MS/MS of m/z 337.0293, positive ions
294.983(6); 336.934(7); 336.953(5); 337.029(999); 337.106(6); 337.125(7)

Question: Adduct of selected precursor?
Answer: [M+H]+
Question: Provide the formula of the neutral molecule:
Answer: C13H13BrN4O2
Question: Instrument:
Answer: Orbitrap ID-X
Question: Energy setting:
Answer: 20% (normalized)
